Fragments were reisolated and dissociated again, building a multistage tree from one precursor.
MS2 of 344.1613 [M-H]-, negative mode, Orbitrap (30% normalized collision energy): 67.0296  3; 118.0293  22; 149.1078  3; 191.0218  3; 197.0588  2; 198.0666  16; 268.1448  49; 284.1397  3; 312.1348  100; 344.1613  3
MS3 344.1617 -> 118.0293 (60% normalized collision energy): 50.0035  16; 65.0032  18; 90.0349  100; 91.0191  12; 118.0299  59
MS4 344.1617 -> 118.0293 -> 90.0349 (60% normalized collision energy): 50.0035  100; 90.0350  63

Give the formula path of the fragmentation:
C18H22N3O4- -(C11H18N2O3)-> C7H4NO- -(CO)-> C6H4N-
- Based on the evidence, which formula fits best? C18H23N3O4
- In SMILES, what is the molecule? C(C)C(CC)n1nccc1C(=O)NC(C(=O)OC)c1cccc(O)c1
